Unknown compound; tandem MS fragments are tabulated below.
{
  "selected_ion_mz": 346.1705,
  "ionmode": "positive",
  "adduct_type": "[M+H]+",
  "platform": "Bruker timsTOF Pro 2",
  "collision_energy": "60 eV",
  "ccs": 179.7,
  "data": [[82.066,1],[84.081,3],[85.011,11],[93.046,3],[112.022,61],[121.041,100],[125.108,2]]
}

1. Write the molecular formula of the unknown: C17H23N5OS
2. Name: 3-({methyl[(4-methyl-1,3-thiazol-5-yl)methyl]amino}methyl)-N-(pyridin-4-yl)pyrrolidine-1-carboxamide
3. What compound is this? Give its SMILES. Cc1ncsc1CN(C)CC1CCN(C(=O)Nc2ccncc2)C1
